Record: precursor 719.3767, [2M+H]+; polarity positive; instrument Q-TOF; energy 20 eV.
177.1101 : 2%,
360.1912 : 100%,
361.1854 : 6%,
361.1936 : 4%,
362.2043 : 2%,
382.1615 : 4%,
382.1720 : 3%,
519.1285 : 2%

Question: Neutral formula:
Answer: C19H25N3O4
Question: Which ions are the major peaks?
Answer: 360.1912 C19H26N3O4+
